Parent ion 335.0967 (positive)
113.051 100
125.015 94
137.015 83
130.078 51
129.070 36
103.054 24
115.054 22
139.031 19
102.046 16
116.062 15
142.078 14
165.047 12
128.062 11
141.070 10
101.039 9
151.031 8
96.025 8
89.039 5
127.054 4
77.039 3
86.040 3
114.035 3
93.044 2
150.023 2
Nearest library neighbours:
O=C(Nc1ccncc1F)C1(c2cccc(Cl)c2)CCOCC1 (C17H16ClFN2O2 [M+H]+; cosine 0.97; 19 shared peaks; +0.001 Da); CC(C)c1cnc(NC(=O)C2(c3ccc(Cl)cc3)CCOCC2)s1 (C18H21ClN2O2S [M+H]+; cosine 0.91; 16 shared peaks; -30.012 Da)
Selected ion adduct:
[M+H]+
Enter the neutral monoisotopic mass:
334.0884
Provide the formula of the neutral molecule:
C17H16ClFN2O2
Which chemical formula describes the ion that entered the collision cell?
C17H17ClFN2O2+
Q: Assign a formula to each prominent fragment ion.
139.031 C8H8Cl+; 137.015 C8H6Cl+; 130.078 C10H10+; 129.070 C10H9+; 125.015 C7H6Cl+; 115.054 C9H7+; 113.051 C5H6FN2+; 103.054 C8H7+
What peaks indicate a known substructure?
125.015 = chlorobenzyl
Which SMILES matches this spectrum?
O=C(Nc1ccncc1F)C1(c2ccc(Cl)cc2)CCOCC1
Instrument:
Bruker timsTOF Pro 2
Energy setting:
60 eV
